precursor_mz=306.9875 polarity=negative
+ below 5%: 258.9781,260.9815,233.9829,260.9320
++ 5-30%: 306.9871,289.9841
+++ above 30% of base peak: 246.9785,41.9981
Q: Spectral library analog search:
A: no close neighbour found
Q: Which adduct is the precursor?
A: [M]-
Q: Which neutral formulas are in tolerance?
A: C9H4F3N3O4S (-1.7 ppm), C9H8Cl2FN5S (+2.6 ppm), C8H2FN9S2 (+3.6 ppm); 35 CHNOPSFCl formulas within 5 ppm
Q: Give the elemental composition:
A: C9H4F3N3O4S
Q: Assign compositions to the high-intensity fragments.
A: 289.9841 C9H3F3N3O3S-; 260.9815 C8H2F3N3O2S-; 258.9781 C9H2F3N2O2S-; 246.9785 C8H2F3N2O2S-; 41.9981 CNO-
Q: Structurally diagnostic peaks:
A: 41.9981 = cyanate
Q: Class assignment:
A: Organoheterocyclic compounds / Benzothiazoles
Q: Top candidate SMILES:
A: NC(=O)c1sc2c([N+](=O)[O-])cc(C(F)(F)F)cc2[n+]1[O-]
Q: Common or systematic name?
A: CYCLAPOLIN 9
Q: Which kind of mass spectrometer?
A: Orbitrap ID-X
Q: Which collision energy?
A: NCE 20%
